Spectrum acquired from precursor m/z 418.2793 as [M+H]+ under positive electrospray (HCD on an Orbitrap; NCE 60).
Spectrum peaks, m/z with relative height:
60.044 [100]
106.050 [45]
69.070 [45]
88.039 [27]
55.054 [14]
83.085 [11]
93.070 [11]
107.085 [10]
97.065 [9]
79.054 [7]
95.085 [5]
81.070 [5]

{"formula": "C21H39NO7", "fragments": "106.050 C3H8NO3+; 69.070 C5H9+; 60.044 C2H6NO+", "class": "Organic acids and derivatives > Carboxylic acids and derivatives > Amino acids, peptides, and analogues", "groups": "carboxylic acid, ester, amide, alcohol", "smiles": "CC(C)CCCCC(CC(=O)NC(CO)C(=O)O)OC(=O)CC(O)CCC(C)C", "name": "3-hydroxy-2-[[3-(3-hydroxy-6-methylheptanoyl)oxy-8-methylnonanoyl]amino]propanoic acid"}
